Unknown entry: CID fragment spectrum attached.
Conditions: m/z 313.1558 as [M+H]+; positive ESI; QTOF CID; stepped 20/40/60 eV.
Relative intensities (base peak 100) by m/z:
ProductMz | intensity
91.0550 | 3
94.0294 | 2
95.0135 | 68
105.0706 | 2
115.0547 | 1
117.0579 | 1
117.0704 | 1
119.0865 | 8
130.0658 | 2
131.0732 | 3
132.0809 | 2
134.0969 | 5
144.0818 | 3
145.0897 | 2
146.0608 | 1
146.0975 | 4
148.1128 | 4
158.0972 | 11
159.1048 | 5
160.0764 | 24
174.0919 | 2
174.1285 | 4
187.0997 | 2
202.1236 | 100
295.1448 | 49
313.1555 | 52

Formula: C18H20N2O3
Groups: amide, lactam, benzene ring, furan
Smiles: Cc1cc(C)c(N2CCC(NC(=O)c3ccoc3)C2=O)c(C)c1
